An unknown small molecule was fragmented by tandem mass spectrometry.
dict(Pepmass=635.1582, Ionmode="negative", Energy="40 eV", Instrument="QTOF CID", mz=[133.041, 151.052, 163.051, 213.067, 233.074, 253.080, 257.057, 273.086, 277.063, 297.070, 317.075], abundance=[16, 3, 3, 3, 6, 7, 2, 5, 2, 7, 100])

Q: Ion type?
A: [2M-H]-
Q: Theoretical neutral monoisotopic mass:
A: 318.0827
Q: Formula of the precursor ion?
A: C26H25F6N4O8-
Q: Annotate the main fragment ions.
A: 317.075 C13H12F3N2O4-; 273.086 C12H12F3N2O2-; 133.041 C7H5N2O-
Q: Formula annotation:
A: C13H13F3N2O4
Q: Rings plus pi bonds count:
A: 7
Q: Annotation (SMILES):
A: Cc1cc(=O)[nH]cc1C(=O)N1CC(C(=O)O)C(C(F)(F)F)C1
